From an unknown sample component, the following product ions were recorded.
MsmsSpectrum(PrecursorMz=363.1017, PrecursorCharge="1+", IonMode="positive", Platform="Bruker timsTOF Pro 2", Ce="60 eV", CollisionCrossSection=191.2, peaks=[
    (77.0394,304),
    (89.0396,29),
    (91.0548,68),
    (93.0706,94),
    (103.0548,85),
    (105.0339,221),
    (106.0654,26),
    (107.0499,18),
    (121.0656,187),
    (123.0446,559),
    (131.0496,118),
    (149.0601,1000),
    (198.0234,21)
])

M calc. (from [M+H]+): 363.1017 - 1.0073 = 362.0944 Da
Formula: C17H18N2O5S, +2.2 ppm, RDBE 10 (one of 122 candidates at 10 ppm).
Assign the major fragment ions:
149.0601 C9H9O2+, loss of C8H10N2O3S
123.0446 C7H7O2+, loss of C10H12N2O3S
121.0656 C8H9O+, loss of C9H10N2O4S
105.0339 C7H5O+, loss of C10H14N2O4S; benzoyl
77.0394 C6H5+, loss of C11H14N2O5S; phenyl
Q: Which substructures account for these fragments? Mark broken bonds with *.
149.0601 *Cc1ccc2c(c1)OCCO2
121.0656 *C(=O)c1cc(*)ccc1C
Identified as c1(C)ccc(S(N)(=O)=O)cc1C(=O)NCc1ccc2c(c1)OCCO2 (molecular formula C17H18N2O5S).
